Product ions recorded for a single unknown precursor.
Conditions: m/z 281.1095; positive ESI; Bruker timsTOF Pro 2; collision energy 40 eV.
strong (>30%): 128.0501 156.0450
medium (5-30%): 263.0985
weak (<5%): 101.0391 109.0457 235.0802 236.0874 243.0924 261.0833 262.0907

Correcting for [M+H]+, the parent compound comes out at 281.1095 - 1.0073 = 280.1022 Da.
Of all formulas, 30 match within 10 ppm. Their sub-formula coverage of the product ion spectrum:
C14H14F2N2O2 -0.4 ppm, 89%
C17H13FN2O +3.7 ppm, 97%
C7H11F3N8O +5.1 ppm, 97%
C9H17FN4O3S +6.0 ppm, 62%
C14H17FN2OS -8.3 ppm, 87%
Equally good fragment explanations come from C17H13FN2O and C7H11F3N8O. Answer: C17H13FN2O, with +3.7 ppm error and RDBE 12.
Major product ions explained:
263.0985 C17H12FN2+, loss of water (H2O)
156.0450 C10H6NO+, loss of C7H8FN
Assign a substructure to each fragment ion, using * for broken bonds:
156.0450 *C(=O)c1cccc2cccnc12
In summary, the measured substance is Cc1cc(F)ccc1NC(=O)c1cccc2cccnc12, of composition C17H13FN2O.
